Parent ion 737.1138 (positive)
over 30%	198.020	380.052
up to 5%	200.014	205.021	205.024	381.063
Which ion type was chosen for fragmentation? [2M+Na]+. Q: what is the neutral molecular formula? C14H16FN3O3S2. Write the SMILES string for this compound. Cc1cc2sc(NC(=O)NC3(C)CCS(=O)(=O)C3)nc2cc1F. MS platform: Bruker timsTOF Pro 2. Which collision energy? 20/40/60 eV combined. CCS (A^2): 278.4.
